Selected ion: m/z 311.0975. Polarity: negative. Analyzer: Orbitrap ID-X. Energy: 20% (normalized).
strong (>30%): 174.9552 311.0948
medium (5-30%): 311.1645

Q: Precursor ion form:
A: [M-H]-
Q: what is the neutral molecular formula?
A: C16H16N4OS
Q: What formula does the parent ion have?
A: C16H15N4OS-
